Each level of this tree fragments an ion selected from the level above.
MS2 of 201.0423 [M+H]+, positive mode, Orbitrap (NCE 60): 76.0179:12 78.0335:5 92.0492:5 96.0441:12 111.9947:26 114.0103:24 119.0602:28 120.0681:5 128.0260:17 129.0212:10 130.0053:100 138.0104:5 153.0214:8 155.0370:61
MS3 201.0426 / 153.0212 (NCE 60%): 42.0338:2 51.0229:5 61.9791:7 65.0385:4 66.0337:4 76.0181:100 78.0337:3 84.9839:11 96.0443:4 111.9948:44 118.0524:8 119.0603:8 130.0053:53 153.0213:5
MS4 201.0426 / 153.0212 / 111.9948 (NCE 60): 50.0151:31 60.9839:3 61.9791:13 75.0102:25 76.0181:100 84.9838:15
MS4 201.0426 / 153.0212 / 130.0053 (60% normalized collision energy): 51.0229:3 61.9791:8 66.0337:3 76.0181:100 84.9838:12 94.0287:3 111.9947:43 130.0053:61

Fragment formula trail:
C8H10ClN2O2+, minus CH4O2 gives C7H6ClN2+, minus C2H3N gives C5H3ClN+
{"formula": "C8H9ClN2O2", "smiles": "CN(CC(=O)O)c1ccc(Cl)cn1"}
